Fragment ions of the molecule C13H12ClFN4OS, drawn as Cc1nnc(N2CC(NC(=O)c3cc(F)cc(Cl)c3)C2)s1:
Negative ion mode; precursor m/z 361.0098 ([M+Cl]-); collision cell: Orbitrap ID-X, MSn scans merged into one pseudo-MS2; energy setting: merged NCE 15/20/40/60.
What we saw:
(325.033 : 1000) (C13H11ClFN4OS-),(229.985 : 20),(198.013 : 190) (C9H6ClFNO-),(195.035 : 100) (C7H7N4OS-),(171.997 : 41) (C7H4ClFNO-),(171.002 : 27) (C8H5ClFO-),(167.040 : 65) (C6H7N4S-),(140.029 : 42) (C5H6N3S-),
(128.991 : 386) (C6H3ClF-),(114.013 : 73) (C3H4N3S-),(108.985 : 43) (C6H2Cl-),(99.002 : 35) (C3H3N2S-),(94.041 : 21),(67.030 : 31) (C3H3N2-),(57.975 : 170),(41.998 : 83) (CNO-)
